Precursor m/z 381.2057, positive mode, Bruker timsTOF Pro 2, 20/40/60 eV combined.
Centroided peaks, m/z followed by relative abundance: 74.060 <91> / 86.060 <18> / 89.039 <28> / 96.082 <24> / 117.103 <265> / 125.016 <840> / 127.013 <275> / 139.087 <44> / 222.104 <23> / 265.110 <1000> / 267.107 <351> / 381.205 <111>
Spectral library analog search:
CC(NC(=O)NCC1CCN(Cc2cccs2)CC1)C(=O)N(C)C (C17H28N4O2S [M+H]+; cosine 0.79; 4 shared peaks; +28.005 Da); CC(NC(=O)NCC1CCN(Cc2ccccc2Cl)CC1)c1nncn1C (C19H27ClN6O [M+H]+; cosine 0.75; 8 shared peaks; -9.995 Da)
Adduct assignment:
[M+H]+
Q: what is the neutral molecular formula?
C19H29ClN4O2
Going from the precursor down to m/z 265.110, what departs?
C5H12N2O
Which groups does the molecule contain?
amide; tertiary amine; urea; benzene ring; piperidine; aryl chloride
Structure, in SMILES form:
CNC(=O)CCN(C)C(=O)NCC1CCN(Cc2ccccc2Cl)CC1
